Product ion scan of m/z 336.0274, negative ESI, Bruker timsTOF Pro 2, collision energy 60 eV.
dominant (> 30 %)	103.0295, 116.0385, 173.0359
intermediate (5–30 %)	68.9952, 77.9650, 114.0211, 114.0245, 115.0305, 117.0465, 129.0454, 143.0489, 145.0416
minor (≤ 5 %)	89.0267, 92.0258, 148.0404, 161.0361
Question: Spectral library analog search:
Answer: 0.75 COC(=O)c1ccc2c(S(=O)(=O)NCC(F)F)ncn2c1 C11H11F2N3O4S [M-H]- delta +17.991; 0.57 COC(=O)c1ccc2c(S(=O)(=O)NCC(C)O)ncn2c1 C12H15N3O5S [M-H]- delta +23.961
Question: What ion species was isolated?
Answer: [M-H]-
Question: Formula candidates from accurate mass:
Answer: C11H10F3N3O4S (+0.8 ppm), C10H12ClF4NO5 (+2.0 ppm), C15H8N5O3P (-5.3 ppm), C9H10ClF2N7OS (+6.7 ppm); 104 CHNOPSFCl formulas within 10 ppm
Question: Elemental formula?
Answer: C11H10F3N3O4S
Question: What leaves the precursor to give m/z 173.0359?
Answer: C2H4F3NO2S
Question: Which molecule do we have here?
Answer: methyl 1-[(2,2,2-trifluoroethyl)sulfamoyl]imidazo[1,5-a]pyridine-6-carboxylate
Question: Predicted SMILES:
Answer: COC(=O)c1ccc2c(S(=O)(=O)NCC(F)(F)F)ncn2c1
